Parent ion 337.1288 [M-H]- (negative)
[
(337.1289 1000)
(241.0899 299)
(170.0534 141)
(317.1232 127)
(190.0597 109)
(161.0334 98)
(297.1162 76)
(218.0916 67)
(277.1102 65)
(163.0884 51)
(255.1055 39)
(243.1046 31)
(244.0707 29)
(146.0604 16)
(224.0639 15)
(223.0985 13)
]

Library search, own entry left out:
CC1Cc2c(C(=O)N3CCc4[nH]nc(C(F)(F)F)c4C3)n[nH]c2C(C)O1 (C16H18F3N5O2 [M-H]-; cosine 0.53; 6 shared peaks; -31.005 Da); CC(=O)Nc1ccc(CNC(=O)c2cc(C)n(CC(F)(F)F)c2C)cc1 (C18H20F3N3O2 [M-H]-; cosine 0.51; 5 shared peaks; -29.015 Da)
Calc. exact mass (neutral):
338.1354
Formula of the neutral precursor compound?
C16H17F3N4O
Annotate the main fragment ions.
317.1232 C16H15F2N4O-, 190.0597 C7H7F3N3-, 170.0534 C7H6F2N3-
Identify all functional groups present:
amide; tertiary amine; benzene ring; pyrazole; trifluoromethyl
Name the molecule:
N-phenyl-3-[3-(trifluoromethyl)-1H,4H,5H,6H,7H-pyrazolo[4,3-c]pyridin-5-yl]propanamide
Assigned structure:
O=C(CCN1CCc2[nH]nc(C(F)(F)F)c2C1)Nc1ccccc1
MS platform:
Bruker timsTOF Pro 2
Which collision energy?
20 eV
CCS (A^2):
175.7
